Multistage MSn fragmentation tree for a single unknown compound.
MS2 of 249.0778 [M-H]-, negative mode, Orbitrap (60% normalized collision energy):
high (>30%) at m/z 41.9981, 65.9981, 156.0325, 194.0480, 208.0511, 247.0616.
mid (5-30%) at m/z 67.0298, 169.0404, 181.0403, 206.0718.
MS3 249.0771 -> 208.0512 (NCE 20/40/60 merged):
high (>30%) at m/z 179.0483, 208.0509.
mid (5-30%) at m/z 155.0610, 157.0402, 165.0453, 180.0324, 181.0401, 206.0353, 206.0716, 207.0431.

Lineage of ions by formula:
C14H9N4O- -(C2H3N)-> C12H6N3O-
formula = C14H10N4O
name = Olprinone
smiles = O=c1[nH]c(C)c(-c2ccc3nccn3c2)cc1C#N
